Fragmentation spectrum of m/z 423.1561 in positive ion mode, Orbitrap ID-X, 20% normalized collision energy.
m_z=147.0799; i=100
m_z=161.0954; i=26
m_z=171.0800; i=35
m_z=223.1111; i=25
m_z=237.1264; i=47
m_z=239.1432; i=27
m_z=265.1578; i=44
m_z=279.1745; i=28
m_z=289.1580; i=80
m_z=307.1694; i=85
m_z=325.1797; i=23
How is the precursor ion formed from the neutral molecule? [M+H-H2O]+
Possible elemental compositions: C16H29F5N2O2S2 (+0.7 ppm), C21H29O8P (-1.4 ppm), C10H30Cl2N10O3S (-1.4 ppm), C17H25F4N4O3P (-1.5 ppm), C16H33Cl2F2N2O3P (+4.5 ppm); 118 CHNOPSFCl formulas within 5 ppm
Deduce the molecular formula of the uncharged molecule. C21H29O8P
MS2 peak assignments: 307.1694 C21H23O2+, 289.1580 C21H21O+, 265.1578 C19H21O+, 237.1264 C17H17O+, 147.0799 C10H11O+
What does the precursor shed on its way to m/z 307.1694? H5O5P
Determine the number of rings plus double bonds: 8
Class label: Pregnane steroids
Detected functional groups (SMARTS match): ketone; alcohol; phosphate; steroid-type tetracycle
Structure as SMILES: CC12C=CC(=O)C=C1CCC1C2C(O)CC2(C)C1CCC2(O)C(=O)COP(=O)(O)O
What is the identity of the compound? Prednisolone phosphate
